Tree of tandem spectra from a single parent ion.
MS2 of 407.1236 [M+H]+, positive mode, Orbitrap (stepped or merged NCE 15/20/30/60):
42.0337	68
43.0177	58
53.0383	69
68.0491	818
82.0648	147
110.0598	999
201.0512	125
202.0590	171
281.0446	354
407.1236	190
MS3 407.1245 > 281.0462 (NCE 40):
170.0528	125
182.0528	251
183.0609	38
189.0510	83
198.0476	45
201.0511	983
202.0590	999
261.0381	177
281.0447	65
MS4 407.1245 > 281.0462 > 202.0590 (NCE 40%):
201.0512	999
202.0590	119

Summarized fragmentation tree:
C20H21F2N2O3S+ -(C6H10N2O)-> C14H11F2O2S+ -(CH3O2S)-> C13H8F2+
Predicted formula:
C20H20F2N2O3S
Annotated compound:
[(2,5-difluorophenyl)(3-methanesulfonylphenyl)methyl][(3,5-dimethyl-1,2-oxazol-4-yl)methyl]amine
Which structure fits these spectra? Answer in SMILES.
Cc1noc(C)c1CNC(c1cccc(S(C)(=O)=O)c1)c1cc(F)ccc1F
